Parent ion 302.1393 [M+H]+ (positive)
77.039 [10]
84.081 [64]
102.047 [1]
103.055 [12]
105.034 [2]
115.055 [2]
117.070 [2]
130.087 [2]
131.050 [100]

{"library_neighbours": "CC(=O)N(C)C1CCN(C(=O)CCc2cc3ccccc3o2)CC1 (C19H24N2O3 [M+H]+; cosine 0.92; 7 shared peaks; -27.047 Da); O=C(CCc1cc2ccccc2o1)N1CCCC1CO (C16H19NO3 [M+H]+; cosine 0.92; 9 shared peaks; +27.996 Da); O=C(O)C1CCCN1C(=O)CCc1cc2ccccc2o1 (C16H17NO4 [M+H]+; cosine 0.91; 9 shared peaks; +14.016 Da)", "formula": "C17H19NO4", "fragments": "131.050 C9H7O+; 103.055 C8H7+; 84.081 C5H10N+; 77.039 C6H5+", "smiles": "O=C(O)C1CCCCN1C(=O)CCc1cc2ccccc2o1", "instrument": "Bruker timsTOF Pro 2", "collision_energy": "60 eV", "ccs": "170.2"}
